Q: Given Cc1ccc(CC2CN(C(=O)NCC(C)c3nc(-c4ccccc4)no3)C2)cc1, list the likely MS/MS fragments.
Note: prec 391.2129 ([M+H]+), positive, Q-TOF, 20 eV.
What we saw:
[112.040:2] / [119.061:7] / [143.086:21] / [145.040:2] / [145.102:41] / [162.129:50] / [174.067:2] / [175.087:3] / [187.087:10] / [204.114:7] / [205.134:29] / [230.093:39] / [273.161:14] / [391.214:100]
